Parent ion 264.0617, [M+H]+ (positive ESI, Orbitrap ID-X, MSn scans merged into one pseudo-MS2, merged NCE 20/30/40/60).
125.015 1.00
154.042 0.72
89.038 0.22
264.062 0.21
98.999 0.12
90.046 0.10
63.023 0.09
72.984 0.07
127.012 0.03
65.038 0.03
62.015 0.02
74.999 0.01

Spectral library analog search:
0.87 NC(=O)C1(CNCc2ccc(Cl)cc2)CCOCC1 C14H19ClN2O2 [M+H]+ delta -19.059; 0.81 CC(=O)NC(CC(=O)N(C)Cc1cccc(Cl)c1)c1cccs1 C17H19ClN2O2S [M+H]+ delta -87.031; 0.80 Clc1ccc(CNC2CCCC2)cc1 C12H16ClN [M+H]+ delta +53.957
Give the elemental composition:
C14H14ClNS
Assign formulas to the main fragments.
154.042 C8H9ClN+; 125.015 C7H6Cl+; 90.046 C7H6+; 89.038 C7H5+
Give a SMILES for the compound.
Clc1ccccc1CN1CCc2sccc2C1
Compound:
ticlopidine
